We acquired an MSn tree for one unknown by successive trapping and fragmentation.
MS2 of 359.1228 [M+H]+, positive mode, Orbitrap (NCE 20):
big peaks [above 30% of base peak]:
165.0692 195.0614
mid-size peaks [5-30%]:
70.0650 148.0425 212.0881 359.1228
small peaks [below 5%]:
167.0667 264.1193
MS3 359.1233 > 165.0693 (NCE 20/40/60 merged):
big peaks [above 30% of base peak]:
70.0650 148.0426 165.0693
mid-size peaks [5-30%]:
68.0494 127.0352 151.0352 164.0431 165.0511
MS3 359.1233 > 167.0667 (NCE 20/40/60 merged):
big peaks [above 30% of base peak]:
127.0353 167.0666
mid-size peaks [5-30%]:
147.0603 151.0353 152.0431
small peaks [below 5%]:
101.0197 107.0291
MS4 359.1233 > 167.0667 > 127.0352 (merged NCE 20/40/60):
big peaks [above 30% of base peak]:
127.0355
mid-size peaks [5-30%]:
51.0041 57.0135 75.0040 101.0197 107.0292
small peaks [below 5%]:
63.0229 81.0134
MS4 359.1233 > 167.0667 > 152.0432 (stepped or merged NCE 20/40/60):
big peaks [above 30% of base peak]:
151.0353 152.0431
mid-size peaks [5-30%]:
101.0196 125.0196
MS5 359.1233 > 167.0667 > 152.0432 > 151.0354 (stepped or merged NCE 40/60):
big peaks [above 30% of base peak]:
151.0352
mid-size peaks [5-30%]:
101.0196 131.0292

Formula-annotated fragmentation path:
C16H21F2N2O3S+ -(C11H8F2O)-> C5H13N2O2S+
C16H21F2N2O3S+ -(C6H12N2O3S)-> C10H9F2+ -(C3H4)-> C7H5F2+
C16H21F2N2O3S+ -(C6H12N2O3S)-> C10H9F2+ -(CH3)-> C9H6F2+ -(H)-> C9H5F2+
FORMULA: C16H20F2N2O3S
SMILES: CS(=O)(=O)NC1CC(NC(=O)C2CC2(C)c2ccc(F)c(F)c2)C1
